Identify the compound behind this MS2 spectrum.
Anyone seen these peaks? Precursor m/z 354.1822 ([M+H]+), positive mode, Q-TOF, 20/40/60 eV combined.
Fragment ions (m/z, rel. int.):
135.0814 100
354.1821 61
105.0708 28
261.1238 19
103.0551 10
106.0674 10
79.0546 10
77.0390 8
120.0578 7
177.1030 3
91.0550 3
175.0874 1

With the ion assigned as [M+H]+, the free molecule has mass 354.1822 - 1.0073 = 353.1749.
With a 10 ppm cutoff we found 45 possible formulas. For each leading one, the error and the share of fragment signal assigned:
C17H24FN3O4 -0.5 ppm, 100%
C13H23N9OS +0.8 ppm, 100%
C20H23N3O3 +2.8 ppm, 100%
C15H24ClN7O +5.2 ppm, 100%
C14H24N7O2P +5.7 ppm, 100%
Coverage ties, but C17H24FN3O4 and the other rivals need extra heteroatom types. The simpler C20H23N3O3 is right (+2.8 ppm; RDBE 11).
Annotated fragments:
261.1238 C14H17N2O3+, loss of C6H7N
135.0814 C9H11O+, loss of C11H13N3O2
106.0674 C7H8N+, loss of C13H16N2O3
105.0708 C8H9+, loss of C12H15N3O3
103.0551 C8H7+, loss of C12H17N3O3
79.0546 C6H7+, loss of C14H17N3O3
77.0390 C6H5+, loss of C14H19N3O3; phenyl
Observed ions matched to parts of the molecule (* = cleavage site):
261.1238 *CCC(NC(=O)NCCc1ccc(OC)cc1)C(*)=O
135.0814 *CCc1ccc(OC)cc1
106.0674 *CN(*)c1ccccc1
105.0708 *CCc1ccc(*)cc1
Conclusion: 1-[2-(4-methoxyphenyl)ethyl]-3-(2-oxo-1-phenylpyrrolidin-3-yl)urea, C20H23N3O3, COc1ccc(CCNC(=O)NC2CCN(c3ccccc3)C2=O)cc1.
